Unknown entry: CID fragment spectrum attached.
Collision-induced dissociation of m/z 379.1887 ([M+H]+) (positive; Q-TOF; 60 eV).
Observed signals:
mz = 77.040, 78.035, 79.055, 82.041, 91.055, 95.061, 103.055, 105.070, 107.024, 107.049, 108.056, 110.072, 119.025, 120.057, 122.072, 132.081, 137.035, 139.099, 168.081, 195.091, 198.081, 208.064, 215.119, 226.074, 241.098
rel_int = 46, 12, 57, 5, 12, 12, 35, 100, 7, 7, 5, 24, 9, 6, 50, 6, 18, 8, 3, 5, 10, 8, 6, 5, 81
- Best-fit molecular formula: C20H22N6O2
- Detected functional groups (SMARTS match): urea; benzene ring; pyridine; pyrrolidine
- Translate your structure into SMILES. Cc1cccc(Oc2ccc(NC(=O)N3CCC(c4nnc[nH]4)C3)cn2)c1C
